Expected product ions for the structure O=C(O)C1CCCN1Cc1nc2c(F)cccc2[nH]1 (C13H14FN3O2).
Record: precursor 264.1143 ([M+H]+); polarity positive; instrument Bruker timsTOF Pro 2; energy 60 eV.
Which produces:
[
70.065 [1.00];
83.073 [0.08];
95.030 [0.06];
100.076 [0.56];
102.034 [0.12];
122.040 [0.07];
129.045 [0.05];
149.051 [0.19]
]
CCS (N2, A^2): 156.2
